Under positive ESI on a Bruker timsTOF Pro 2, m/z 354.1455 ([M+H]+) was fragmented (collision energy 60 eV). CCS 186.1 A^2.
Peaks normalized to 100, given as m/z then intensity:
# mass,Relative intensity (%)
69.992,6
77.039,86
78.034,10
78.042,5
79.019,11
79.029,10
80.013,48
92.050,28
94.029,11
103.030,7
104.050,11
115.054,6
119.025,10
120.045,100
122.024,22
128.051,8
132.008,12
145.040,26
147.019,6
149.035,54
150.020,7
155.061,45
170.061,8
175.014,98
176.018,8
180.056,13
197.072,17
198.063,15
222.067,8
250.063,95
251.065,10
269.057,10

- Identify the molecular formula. C19H19N3O4
- What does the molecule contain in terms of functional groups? amide, benzene ring, furan, pyrimidine
- What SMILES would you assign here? O=c1[nH]c2oc(C)c(C(=O)NCC3CCC3)c2c(=O)n1-c1ccccc1
